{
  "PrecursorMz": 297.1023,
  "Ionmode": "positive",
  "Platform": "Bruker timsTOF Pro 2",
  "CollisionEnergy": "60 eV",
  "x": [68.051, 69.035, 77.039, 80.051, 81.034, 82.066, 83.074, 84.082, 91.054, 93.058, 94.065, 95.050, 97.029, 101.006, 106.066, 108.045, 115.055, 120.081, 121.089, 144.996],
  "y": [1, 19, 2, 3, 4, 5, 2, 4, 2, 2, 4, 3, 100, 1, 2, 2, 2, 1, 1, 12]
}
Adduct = [M+H]+
Formula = C12H16N4O3S
Smiles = c1cn(C2CCCN(S(=O)(=O)c3ccc(C)o3)C2)nn1
